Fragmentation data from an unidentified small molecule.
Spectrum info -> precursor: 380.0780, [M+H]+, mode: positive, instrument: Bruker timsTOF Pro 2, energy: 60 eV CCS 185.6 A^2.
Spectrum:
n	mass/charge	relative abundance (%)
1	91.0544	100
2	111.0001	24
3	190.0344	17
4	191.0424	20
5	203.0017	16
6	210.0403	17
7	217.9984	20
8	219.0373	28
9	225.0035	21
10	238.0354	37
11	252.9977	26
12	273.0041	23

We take [M+H]+, so the intact neutral weighs 380.0780 - 1.0073 = 379.0707 Da.
Mass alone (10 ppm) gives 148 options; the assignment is C18H13ClF3N3O, error +2.1 ppm, RDBE 12.
Top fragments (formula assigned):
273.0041 C11H5ClF3N2O+, loss of C7H9N
252.9977 C11H4ClF2N2O+, loss of C7H10FN
203.0017 C10H4ClN2O+, loss of C8H10F3N
111.0001 C6H4Cl+, loss of C12H10F3N3O
91.0544 C7H7+, loss of C11H7ClF3N3O
Q: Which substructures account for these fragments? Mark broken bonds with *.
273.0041 *C(=O)c1cnn(-c2ccc(Cl)cc2)c1C(F)(F)F
203.0017 *C(=O)c1cnn(-c2ccc(Cl)cc2)c1*
111.0001 *c1ccc(Cl)cc1
91.0544 *c1ccccc1C
The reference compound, Cc1ccccc1NC(=O)c1cnn(-c2ccc(Cl)cc2)c1C(F)(F)F, has the formula C18H13ClF3N3O.
